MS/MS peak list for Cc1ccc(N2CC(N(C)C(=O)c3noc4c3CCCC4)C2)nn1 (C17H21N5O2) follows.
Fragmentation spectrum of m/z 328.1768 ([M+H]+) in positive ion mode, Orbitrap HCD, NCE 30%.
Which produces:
No.,mz,int,label
1,110.0707,111,C5H8N3+
2,122.0706,739,C6H8N3+
3,124.0864,301,C6H10N3+
4,135.0786,43,C7H9N3+
5,146.0706,52,C8H8N3+
6,148.0863,999,C8H10N3+
7,149.0816,207,
8,177.1018,39,C10H13N2O+
9,179.1174,76,C10H15N2O+
10,189.1017,116,C11H13N2O+
11,191.1171,87,C11H15N2O+
12,207.1125,181,C11H15N2O2+
13,219.1124,191,C12H15N2O2+
14,269.1396,465,
15,286.1665,66,C15H20N5O+
16,328.1766,779,C17H22N5O2+
